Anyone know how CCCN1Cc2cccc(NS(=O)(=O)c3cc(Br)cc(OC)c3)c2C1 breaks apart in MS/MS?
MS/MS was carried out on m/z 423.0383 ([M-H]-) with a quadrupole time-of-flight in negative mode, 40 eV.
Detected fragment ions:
mz	78.9203	131.0594	169.9368	169.9418	175.1224	234.9052	248.9187	248.9235	264.1242	264.1321	378.9785	392.9885	421.0206	423.0396
Abund	53	4	39	11	19	8	9	30	4	3	2	5	10	100
